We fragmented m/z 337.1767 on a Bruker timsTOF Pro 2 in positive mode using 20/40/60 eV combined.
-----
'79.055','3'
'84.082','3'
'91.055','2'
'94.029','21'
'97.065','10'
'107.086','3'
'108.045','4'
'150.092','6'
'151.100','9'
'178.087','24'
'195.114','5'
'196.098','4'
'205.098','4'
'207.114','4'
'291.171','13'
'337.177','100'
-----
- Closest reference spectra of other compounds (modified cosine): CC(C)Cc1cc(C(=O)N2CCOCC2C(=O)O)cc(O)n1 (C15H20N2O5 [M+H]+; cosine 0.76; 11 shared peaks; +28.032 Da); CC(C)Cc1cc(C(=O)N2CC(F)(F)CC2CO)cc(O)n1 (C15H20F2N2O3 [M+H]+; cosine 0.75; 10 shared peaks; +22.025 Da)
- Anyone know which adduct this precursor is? [M+H]+
- Formulas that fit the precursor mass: C17H24N2O5 (+2.7 ppm), C15H26F2N2O2S (+3.3 ppm), C17H25ClN4O (-6.7 ppm), C14H28N2O5S (-7.3 ppm), C22H24O3 (-9.3 ppm); 39 CHNOPSFCl formulas within 10 ppm
- Formula: C17H24N2O5
- Exercise: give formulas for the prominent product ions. 291.171 C16H23N2O3+, 178.087 C10H12NO2+, 151.100 C9H13NO+, 97.065 C6H9O+, 94.029 C5H4NO+
- Annotated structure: CC(C)Cc1cc(C(=O)NC(C(=O)O)C2CCCOC2)cc(O)n1
- Common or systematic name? 2-{[2-hydroxy-6-(2-methylpropyl)pyridin-4-yl]formamido}-2-(oxan-3-yl)acetic acid
